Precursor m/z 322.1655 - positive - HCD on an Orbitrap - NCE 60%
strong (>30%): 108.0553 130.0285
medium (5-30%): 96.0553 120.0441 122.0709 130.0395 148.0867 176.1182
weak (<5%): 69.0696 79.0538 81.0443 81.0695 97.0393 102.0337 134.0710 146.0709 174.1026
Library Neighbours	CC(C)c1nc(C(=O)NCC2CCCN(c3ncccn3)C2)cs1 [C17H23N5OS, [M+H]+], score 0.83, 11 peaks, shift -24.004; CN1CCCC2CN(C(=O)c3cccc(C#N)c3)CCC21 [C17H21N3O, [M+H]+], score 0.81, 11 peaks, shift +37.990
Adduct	[M+H]+
Neutral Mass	321.1590
Candidate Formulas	C13H19F4N5 (+1.8 ppm), C17H23NO5 (+1.9 ppm), C18H19N5O (-2.3 ppm); 12 CHNOPSFCl formulas within 5 ppm
Formula	C18H19N5O
Smiles	N#Cc1ccc(C(=O)NCC2CCN(c3ncccn3)CC2)cc1
